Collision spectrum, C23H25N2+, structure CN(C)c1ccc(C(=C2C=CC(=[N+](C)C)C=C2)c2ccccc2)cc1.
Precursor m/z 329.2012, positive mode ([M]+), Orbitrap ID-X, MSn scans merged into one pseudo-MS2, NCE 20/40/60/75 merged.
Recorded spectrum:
abundant [over 30%]: 165.0701 [C13H9+], 208.1124 [C15H14N+], 239.0858 [C19H11+], 241.1015 [C19H13+], 313.1703 [C22H21N2+], 329.2015 [C23H25N2+]
less abundant [5 to 30%]: 115.0543 [C9H7+], 139.0544, 163.0544 [C13H7+], 164.0622 [C13H8+], 192.0810 [C14H10N+], 193.0889 [C14H11N+], 215.0860 [C17H11+], 226.0781 [C18H10+], 235.1234 [C16H15N2+], 237.0702
